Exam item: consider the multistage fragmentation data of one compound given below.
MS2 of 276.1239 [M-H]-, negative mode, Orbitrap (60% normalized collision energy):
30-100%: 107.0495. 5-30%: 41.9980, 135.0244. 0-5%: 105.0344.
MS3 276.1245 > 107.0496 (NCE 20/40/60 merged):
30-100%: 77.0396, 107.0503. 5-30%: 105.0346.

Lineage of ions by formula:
C15H18NO4- -(C8H11NO3)-> C7H7O-
Formula	C15H19NO4
Smiles	CC1CCC(C(=O)O)CN1C(=O)OCc1ccccc1
